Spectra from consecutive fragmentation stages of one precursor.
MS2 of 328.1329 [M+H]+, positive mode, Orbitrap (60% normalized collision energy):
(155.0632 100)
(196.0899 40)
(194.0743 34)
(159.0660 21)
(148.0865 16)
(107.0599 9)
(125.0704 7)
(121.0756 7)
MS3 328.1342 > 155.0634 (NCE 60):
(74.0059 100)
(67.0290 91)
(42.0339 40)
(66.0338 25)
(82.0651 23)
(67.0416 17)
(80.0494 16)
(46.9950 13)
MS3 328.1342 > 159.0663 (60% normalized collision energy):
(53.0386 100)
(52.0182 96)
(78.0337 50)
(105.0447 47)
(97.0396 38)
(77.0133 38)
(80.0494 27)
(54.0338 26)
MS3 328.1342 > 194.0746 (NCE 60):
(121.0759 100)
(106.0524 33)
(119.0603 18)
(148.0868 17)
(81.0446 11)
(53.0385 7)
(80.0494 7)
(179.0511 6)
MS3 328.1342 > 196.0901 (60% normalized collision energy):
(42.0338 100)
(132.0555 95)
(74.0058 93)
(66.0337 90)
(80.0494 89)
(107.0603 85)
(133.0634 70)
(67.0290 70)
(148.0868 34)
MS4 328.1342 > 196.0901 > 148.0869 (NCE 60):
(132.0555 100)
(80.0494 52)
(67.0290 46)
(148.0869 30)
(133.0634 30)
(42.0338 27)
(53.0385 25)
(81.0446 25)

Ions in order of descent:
C15H18N7S+ -(C7H11N3S)-> C8H7N4+
C15H18N7S+ -(C6H6N4)-> C9H12N3S+
C15H18N7S+ -(C6H4N4)-> C9H14N3S+ -(CH4S)-> C8H10N3+
Q: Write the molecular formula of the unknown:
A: C15H17N7S
Q: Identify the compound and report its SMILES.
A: CSc1nc(C)cc(N(C)C2CN(c3nccnc3C#N)C2)n1
